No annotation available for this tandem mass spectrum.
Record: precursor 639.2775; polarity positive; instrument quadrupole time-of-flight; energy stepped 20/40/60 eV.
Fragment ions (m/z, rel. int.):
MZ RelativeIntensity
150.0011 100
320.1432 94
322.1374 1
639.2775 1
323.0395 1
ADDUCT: [2M+H]+
FORMULA: C16H21N3O2S
SMILES: CC(C)(C)C1NC(=O)CCC1NC(=O)c1cc2[nH]ccc2s1
NAME: N-[(2S,3R)-2-tert-butyl-6-oxopiperidin-3-yl]-4H-thieno[3,2-b]pyrrole-2-carboxamide
